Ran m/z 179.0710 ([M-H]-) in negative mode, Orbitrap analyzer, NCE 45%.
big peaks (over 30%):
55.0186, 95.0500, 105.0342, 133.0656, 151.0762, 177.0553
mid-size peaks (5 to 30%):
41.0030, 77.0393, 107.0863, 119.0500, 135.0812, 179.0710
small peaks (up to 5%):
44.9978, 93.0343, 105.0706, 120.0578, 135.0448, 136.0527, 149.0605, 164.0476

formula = C10H12O3
smiles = CCc1cc(O)c(C)c(O)c1C=O
